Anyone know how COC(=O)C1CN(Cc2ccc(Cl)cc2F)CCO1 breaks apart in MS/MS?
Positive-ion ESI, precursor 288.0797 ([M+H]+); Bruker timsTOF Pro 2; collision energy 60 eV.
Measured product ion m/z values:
High (>30%): m/z 143.0063 [C7H5ClF+]	107.0297 [C7H4F+]
Mid (5-30%): m/z 108.0372 [C7H5F+]	116.9907	83.0300
Low (<5%): m/z 122.9999 [C7H4Cl+]
